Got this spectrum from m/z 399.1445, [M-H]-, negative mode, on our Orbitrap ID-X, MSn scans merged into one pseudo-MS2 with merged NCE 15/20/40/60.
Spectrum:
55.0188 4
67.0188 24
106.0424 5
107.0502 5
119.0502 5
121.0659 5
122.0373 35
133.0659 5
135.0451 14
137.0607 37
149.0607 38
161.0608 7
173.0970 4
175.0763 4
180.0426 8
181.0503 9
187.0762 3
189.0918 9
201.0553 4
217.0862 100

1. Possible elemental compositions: C10H24F4N6O4S (+0.5 ppm), C22H24O7 (-1.1 ppm), C11H25F4N4O5P (+4.8 ppm); 71 CHNOPSFCl formulas within 5 ppm
2. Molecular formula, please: C22H24O7
3. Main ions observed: 217.0862 C13H13O3-; 149.0607 C9H9O2-; 137.0607 C8H9O2-; 122.0373 C7H6O2-; 67.0188 C4H3O-
4. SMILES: CC=CC1=CC2=C(CO1)C(=O)C(C)(OC(=O)c1c(C)cc(O)cc1OC)C(O)C2
5. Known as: Kasanosin C
